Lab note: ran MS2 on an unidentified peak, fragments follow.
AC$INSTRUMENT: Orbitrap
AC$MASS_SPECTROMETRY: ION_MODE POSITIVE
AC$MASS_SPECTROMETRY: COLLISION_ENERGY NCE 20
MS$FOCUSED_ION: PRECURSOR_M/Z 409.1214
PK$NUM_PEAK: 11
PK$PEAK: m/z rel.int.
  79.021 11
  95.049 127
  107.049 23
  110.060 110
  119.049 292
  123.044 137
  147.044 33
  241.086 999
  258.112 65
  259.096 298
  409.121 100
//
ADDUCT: [M+H]+
FORMULA: C22H20N2O4S
SMILES: c1cccc(OCCOc2ccccc2C(=O)NC(=S)Nc2ccccc2O)c1
